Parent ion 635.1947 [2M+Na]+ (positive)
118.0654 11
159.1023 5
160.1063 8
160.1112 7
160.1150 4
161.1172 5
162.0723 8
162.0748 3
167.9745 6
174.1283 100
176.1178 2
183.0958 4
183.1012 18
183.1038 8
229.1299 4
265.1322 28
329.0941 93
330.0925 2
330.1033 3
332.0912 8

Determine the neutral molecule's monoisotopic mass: 306.1038
Which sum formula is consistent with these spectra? C15H18N2O3S
Assign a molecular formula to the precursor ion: C30H36N4NaO6S2+
Determine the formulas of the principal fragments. 167.9745 C6H2NO3S+; 160.1112 C11H14N+; 118.0654 C8H8N+
What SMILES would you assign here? CC1(C)CCN(S(=O)(=O)Cc2ccon2)c2ccccc21
Name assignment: 4,4-dimethyl-1-[(1,2-oxazol-3-yl)methanesulfonyl]-1,2,3,4-tetrahydroquinoline
Instrument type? Bruker timsTOF Pro 2
Which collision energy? 60 eV
CCS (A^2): 224.1
